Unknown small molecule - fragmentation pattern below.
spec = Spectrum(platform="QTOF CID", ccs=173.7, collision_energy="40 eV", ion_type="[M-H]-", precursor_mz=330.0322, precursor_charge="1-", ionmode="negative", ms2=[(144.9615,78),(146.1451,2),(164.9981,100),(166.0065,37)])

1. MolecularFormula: C14H15Cl2NO4
2. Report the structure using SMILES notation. O=C(O)CN(C(=O)c1cc(Cl)ccc1Cl)C1CCOCC1
3. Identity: 2-[1-(2,5-dichlorophenyl)-N-(oxan-4-yl)formamido]acetic acid
